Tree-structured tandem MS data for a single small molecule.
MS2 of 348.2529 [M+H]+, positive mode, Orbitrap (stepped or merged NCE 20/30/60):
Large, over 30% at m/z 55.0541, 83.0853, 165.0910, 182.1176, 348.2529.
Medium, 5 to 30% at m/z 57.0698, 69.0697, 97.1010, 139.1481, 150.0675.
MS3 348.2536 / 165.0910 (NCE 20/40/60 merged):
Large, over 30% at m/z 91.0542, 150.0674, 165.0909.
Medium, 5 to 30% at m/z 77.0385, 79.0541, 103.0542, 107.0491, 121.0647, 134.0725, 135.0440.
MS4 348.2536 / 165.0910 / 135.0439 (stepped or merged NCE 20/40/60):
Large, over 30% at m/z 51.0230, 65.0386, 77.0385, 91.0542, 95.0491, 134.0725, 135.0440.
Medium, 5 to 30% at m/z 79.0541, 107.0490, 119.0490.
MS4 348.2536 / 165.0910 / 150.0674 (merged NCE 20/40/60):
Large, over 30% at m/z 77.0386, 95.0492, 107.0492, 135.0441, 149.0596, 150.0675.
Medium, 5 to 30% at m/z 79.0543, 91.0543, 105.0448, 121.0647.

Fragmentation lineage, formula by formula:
C21H34NO3+, minus C11H21NO gives C10H13O2+, minus C2H6 gives C8H7O2+
C21H34NO3+, minus C11H21NO gives C10H13O2+, minus CH3 gives C9H10O2+
{"formula": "C21H33NO3", "smiles": "CCCCC1CCC(C(=O)NCCc2ccc(OC)c(OC)c2)CC1"}
